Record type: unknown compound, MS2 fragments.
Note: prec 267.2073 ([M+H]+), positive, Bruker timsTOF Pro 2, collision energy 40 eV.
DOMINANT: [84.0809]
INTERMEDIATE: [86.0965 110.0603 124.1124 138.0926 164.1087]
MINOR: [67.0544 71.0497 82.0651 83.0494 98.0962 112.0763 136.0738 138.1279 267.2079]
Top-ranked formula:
C15H26N2O2
What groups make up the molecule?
amide; alcohol; tertiary amine; piperidine; pyrrolidine
Annotated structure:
CC1CCCN1C1CCN(C(=O)C2(O)CCC2)CC1
